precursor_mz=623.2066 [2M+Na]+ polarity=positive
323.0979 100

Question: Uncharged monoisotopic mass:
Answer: 300.1086
Question: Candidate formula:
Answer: C14H15F3N2O2
Question: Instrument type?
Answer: Bruker timsTOF Pro 2
Question: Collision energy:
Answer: stepped 20/40/60 eV
Question: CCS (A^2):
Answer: 264.6
